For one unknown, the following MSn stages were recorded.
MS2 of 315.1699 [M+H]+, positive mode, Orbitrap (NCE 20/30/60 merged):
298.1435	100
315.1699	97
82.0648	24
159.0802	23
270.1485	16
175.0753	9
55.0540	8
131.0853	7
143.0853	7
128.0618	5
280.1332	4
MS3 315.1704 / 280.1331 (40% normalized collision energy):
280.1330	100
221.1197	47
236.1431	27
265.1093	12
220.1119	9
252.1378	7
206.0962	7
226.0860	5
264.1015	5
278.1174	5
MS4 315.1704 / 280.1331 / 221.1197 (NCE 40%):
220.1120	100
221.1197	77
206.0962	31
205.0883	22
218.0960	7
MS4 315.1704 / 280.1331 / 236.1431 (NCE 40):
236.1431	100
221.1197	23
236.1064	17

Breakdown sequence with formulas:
C18H23N2O3+, minus H5NO gives C18H18NO2+, minus C2H3O2 gives C16H15N+
C18H23N2O3+, minus H5NO gives C18H18NO2+, minus CO2 gives C17H18N+
Candidate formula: C18H22N2O3
Structure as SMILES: Cc1ccc2c(CN3CCC(C(N)=O)CC3)cc(=O)oc2c1C
What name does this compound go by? 1-[(7,8-dimethyl-2-oxochromen-4-yl)methyl]piperidine-4-carboxamide
